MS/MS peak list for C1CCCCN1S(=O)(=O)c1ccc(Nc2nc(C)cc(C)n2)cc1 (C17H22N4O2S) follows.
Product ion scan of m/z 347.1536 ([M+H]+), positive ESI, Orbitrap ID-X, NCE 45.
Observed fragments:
strong (>30%): 198.103 199.110
medium (5-30%): 84.080 200.118 214.098 231.100 347.155
weak (<5%): 216.113 262.065
